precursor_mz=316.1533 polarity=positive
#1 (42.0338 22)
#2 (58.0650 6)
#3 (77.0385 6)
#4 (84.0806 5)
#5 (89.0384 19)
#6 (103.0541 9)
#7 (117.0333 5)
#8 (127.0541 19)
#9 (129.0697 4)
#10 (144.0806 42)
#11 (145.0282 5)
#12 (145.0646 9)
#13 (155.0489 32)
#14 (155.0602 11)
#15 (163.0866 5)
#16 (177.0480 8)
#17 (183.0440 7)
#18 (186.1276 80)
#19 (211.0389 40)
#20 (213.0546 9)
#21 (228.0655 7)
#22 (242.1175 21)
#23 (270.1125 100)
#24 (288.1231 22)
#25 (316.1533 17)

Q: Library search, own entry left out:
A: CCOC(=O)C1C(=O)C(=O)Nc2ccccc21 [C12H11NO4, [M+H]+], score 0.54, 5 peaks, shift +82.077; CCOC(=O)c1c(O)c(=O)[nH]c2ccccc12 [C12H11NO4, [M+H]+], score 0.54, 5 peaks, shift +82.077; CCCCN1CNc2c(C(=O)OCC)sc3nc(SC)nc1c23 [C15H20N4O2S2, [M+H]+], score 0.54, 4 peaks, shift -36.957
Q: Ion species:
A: [M+H]+
Q: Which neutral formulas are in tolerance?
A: C9H20F3N7S (+2.3 ppm), C16H23F2NOS (-2.6 ppm), C11H26FN3O2S2 (+3.1 ppm), C18H21NO4 (-3.3 ppm), C12H26ClNO6 (+3.7 ppm); 17 CHNOPSFCl formulas within 5 ppm
Q: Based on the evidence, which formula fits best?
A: C18H21NO4
Q: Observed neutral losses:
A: C2H4 (ethylene) to 288.1231; C2H6O (ethanol) to 270.1125
Q: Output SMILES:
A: CCCn1c(C)c(C(=O)OCC)c(O)c(-c2ccccc2)c1=O
Q: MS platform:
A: Orbitrap ID-X, MSn scans merged into one pseudo-MS2
Q: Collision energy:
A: merged NCE 20/30/40/60
